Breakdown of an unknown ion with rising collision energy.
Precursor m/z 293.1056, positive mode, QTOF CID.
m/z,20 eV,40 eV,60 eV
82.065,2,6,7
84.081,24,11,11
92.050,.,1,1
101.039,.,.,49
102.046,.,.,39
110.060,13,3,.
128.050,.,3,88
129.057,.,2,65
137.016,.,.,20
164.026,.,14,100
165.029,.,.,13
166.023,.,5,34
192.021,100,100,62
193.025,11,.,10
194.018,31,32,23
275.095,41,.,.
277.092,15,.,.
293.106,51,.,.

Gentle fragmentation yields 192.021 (C10H7ClNO+) as the main ion, while stronger fragmentation makes 164.026 (C9H7ClN+) the main ion.
adduct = [M+H]+
fragments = 275.095 C15H16ClN2O+, 192.021 C10H7ClNO+, 164.026 C9H7ClN+, 129.057 C9H7N+, 128.050 C9H6N+, 110.060 C6H8NO+, 84.081 C5H10N+
formula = C15H17ClN2O2
smiles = Cc1[nH]c2ccc(Cl)cc2c1C(=O)N1CCC(C)(O)C1
name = 1-(5-chloro-2-methyl-1H-indole-3-carbonyl)-3-methylpyrrolidin-3-ol
